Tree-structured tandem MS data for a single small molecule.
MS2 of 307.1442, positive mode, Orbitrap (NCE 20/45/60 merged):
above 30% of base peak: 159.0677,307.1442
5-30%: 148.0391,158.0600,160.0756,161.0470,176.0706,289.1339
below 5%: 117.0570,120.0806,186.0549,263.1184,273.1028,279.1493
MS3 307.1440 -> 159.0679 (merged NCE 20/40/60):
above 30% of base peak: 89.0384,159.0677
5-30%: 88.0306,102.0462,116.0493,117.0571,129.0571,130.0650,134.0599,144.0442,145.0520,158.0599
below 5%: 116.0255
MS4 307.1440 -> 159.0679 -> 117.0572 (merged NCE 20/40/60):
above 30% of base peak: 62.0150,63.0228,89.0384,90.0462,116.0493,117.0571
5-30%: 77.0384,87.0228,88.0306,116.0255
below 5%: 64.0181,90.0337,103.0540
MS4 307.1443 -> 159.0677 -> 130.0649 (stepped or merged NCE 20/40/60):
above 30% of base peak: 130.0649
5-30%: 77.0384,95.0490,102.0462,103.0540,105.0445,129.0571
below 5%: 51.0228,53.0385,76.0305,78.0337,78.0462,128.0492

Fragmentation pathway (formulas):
C19H19N2O2+ -(C9H10NO)-> C10H9NO+ -(C2H2O)-> C8H7N+
C19H19N2O2+ -(C9H10NO)-> C10H9NO+ -(CHO)-> C9H8N+
1. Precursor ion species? [M+H]+
2. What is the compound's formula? C19H18N2O2
3. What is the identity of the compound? N-(2-ethylphenyl)-6-methoxyquinoline-4-carboxamide
4. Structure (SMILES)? CCc1ccccc1NC(=O)c1ccnc2ccc(OC)cc12
